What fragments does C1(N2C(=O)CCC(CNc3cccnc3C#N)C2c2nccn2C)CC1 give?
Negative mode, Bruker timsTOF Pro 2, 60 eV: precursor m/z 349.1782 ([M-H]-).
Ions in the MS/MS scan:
STRONG [over 30%]: m/z 118.0414 [C6H4N3-]
MEDIUM [5 to 30%]: m/z 81.0455 [C4H5N2-] 103.0294 [C6H3N2-]
WEAK [up to 5%]: m/z 91.0309 [C5H3N2-] 119.0605 [C7H7N2-]
Ion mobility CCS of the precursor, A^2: 182.5
